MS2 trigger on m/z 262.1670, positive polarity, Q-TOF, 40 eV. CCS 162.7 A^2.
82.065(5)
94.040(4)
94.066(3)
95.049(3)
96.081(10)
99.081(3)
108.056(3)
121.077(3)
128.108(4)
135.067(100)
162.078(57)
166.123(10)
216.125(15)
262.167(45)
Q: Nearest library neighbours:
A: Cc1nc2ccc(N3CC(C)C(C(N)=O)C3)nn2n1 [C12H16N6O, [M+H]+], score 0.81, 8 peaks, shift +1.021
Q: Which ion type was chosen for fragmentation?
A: [M+H]+
Q: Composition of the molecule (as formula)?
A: C13H19N5O
Q: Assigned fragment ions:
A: 216.125 C11H14N5+, 162.078 C7H8N5+, 135.067 C6H7N4+, 128.108 C7H14NO+, 96.081 C6H10N+, 95.049 C6H7O+, 82.065 C5H8N+
Q: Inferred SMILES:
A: n1c(C)nc2ccc(N3CCC(C)(COC)C3)nn12
Q: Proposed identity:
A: 3-(methoxymethyl)-3-methyl-1-{2-methyl-[1,2,4]triazolo[1,5-b]pyridazin-6-yl}pyrrolidine
